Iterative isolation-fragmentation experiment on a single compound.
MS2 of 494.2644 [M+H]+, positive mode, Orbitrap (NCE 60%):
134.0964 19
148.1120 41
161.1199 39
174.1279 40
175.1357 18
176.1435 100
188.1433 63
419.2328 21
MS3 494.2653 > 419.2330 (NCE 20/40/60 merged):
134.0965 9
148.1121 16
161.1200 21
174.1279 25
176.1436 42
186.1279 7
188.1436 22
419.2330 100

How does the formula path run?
C28H36N3O5+ -(C2H5NO2)-> C26H31N2O3+
What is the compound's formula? C28H35N3O5
Canonical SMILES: CN1C(=O)C23CC4C1(CN2CCC3(C)O)CC1(C(=O)Nc2c1ccc1c2OC=CC(C)(C)O1)C4(C)C
What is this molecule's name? Paraherquamide
Exam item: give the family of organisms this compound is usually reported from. Trichocomaceae
